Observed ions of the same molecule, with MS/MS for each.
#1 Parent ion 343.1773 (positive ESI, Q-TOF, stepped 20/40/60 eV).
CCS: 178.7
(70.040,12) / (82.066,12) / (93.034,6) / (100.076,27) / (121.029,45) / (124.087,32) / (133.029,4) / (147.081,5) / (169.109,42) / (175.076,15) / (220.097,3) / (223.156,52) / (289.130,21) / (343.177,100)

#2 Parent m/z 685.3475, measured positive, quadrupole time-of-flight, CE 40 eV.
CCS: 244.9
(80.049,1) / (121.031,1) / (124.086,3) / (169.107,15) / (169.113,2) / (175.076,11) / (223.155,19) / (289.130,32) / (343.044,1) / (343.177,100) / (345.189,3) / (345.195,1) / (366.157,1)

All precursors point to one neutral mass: 342.1700 from 343.1773 as [M+H]+, 342.1701 from 685.3475 as [2M+H]+.
Formula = C18H22N4O3
Fragments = from the [M+H]+ precursor, 289.130 C14H17N4O3+; 169.109 C7H13N4O+; 124.087 C6H10N3+; 121.029 C7H5O2+; 100.076 C5H10NO+
Smiles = c1cccc(C(=O)N2CCC(O)(Cn3ccnn3)C2)c1OCC1CC1
